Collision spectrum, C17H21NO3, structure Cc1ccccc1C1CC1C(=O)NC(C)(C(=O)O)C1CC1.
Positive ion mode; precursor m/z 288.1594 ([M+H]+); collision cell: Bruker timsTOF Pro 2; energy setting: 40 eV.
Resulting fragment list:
strong | 131.086 [C10H11+], 141.070 [C11H9+], 144.057 [C10H8O+], 159.081 [C11H11O+]
medium | 84.081 [C5H10N+], 91.054 [C7H7+], 115.055 [C9H7+], 116.062 [C9H8+], 129.070 [C10H9+], 169.076
weak | 105.070 [C8H9+]
